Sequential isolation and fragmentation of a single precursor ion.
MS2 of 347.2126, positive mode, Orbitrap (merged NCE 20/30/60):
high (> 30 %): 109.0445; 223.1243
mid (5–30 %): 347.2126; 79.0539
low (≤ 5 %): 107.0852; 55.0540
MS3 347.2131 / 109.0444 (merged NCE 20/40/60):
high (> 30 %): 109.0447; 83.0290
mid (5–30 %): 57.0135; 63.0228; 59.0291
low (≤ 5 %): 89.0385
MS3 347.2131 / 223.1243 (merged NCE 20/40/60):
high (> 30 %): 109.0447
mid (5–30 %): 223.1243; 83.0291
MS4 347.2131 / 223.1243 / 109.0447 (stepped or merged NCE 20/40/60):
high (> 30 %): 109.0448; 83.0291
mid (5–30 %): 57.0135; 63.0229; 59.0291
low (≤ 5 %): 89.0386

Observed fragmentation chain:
C20H28FN2O2+, minus C13H22N2O2 gives C7H6F+
C20H28FN2O2+, minus C8H12O gives C12H16FN2O+, minus C5H10N2O gives C7H6F+
1. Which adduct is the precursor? [M+H]+
2. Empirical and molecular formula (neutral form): C20H27FN2O2
3. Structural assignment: O=C(CCC1CCCC1)NCC1CC(=O)N(Cc2ccc(F)cc2)C1
